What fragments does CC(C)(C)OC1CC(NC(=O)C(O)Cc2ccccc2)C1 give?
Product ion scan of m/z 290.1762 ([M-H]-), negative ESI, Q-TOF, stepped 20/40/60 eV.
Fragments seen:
**intense (>30%)** 272.1663 [C17H22NO2-], 198.1130 [C10H16NO3-], 198.0931 [C13H12NO-]
**moderate (5-30%)** 290.1751 [C17H24NO3-], 91.0557 [C7H7-]
**faint (<5%)** 124.0410 [C6H6NO2-], 119.0507 [C8H7O-], 73.0651 [C4H9O-]
